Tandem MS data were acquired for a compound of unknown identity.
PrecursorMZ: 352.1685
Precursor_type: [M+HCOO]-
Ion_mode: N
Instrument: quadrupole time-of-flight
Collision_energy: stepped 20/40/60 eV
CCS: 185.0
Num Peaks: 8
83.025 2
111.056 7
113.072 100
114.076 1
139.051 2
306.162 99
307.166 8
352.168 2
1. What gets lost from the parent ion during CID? CH2O2 (formic acid from the adduct) to 306.162
2. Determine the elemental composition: C16H22FN3O2
3. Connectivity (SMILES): CC(C)(CNC(=O)NCC(=O)NC1CC1)c1ccc(F)cc1
4. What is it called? N-cyclopropyl-2-({[2-(4-fluorophenyl)-2-methylpropyl]carbamoyl}amino)acetamide
